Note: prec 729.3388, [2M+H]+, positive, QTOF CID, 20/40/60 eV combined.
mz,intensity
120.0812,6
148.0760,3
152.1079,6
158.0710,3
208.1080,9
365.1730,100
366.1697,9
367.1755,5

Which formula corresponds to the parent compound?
C19H20N6O2
Compound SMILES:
[nH]1ccc2c(-c3noc(C4CCc5nnn(CCOC)c5C4)n3)cccc12
